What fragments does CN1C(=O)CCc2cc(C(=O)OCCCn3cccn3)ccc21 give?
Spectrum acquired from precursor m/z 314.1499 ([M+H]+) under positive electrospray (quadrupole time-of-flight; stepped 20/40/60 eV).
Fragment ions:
188.071 (100) C11H10NO2+, 160.076 (9) C10H10NO+, 142.065 (3) C10H8N+, 132.081 (10) C9H10N+, 117.058 (11) C8H7N+, 115.055 (3) C9H7+, 109.076 (31) C6H9N2+, 91.055 (4) C7H7+, 81.045 (6) C4H5N2+
